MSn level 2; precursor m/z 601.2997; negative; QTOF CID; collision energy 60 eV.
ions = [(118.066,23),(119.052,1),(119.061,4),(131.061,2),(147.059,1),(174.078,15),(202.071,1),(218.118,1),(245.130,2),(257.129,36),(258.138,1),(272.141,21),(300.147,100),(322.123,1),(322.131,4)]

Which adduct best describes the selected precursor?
[2M-H]-
Monoisotopic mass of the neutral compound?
301.1539
Write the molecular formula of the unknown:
C15H19N5O2
Peak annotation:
300.147 C15H18N5O2-; 174.078 C8H8N5-; 118.066 C8H8N-
Connectivity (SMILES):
O=C(Nc1ccc(Cc2nnn[nH]2)cc1)C1(O)CCCCC1
